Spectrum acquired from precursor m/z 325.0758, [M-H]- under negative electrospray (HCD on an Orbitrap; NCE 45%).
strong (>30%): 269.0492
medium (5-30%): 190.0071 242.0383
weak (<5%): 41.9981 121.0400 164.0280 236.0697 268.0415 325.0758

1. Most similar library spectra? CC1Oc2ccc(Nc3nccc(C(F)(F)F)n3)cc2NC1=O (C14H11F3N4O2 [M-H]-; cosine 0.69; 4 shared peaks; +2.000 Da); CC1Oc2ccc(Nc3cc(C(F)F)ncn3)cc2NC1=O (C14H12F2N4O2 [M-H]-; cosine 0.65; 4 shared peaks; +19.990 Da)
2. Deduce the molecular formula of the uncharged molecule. C16H14N4O2S
3. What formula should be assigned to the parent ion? C16H13N4O2S-
4. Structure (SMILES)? CCC(=O)Nc1nc2ccc(NC(=O)c3cccnc3)cc2s1
